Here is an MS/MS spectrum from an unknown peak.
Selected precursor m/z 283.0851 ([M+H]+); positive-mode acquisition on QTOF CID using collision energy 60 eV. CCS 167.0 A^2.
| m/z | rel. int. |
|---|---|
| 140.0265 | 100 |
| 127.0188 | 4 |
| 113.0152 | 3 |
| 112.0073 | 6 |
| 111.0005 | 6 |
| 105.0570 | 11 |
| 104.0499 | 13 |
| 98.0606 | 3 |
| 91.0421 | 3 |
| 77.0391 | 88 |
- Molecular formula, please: C13H15ClN2O3
- Translate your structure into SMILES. O=C(CNc1ccccc1Cl)NC1CC(C(=O)O)C1
